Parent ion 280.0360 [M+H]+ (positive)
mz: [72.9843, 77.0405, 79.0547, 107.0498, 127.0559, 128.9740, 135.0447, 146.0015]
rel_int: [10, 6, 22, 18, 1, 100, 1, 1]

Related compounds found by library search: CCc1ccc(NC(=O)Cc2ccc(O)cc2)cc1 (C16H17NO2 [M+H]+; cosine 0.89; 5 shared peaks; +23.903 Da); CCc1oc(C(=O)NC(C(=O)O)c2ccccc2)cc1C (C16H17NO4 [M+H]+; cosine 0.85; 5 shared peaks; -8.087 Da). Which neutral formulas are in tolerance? C13H10ClNO4 (-4.0 ppm), C9H14ClN3OS2 (+7.3 ppm), C8H14N3O2PS2 (+7.9 ppm), C8H16Cl2FNO2S (+8.7 ppm); 44 CHNOPSFCl formulas within 10 ppm. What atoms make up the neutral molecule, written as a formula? C13H10ClNO4. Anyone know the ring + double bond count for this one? 9. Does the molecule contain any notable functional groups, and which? carboxylic acid, amide, benzene ring, furan, aryl chloride. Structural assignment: O=C(NC(C(=O)O)c1ccccc1)c1ccc(Cl)o1. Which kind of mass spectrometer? Bruker timsTOF Pro 2. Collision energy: 40 eV.
